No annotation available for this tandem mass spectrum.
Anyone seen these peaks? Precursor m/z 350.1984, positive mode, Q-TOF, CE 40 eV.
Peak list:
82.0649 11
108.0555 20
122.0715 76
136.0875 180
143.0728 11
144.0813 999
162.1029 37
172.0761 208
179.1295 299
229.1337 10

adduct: [M+H]+
formula: C20H23N5O
smiles: c1(CC(=O)N2CCCN(c3cccnn3)CC2)cn(C)c2ccccc12
